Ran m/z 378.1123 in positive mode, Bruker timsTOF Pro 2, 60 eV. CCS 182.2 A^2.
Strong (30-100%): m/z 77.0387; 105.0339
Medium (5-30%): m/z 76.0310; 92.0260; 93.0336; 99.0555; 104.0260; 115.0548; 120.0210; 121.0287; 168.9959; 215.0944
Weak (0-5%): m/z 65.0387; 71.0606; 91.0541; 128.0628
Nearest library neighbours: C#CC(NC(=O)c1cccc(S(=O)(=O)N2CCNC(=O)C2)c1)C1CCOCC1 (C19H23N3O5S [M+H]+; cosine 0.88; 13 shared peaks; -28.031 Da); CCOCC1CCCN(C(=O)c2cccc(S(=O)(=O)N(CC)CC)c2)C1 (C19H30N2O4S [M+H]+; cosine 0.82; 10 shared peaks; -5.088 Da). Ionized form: [M+H]+. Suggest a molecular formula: C17H19N3O5S. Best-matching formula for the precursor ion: C17H20N3O5S+. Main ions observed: 168.9959 C7H5O3S+, 121.0287 C7H5O2+, 105.0339 C7H5O+, 99.0555 C4H7N2O+, 93.0336 C6H5O+, 77.0387 C6H5+, 76.0310 C6H4+, 65.0387 C5H5+. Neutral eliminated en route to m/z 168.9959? C10H15N3O2. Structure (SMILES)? C#CC1COCCN1C(=O)c1cccc(S(=O)(=O)N2CCNC(=O)C2)c1.
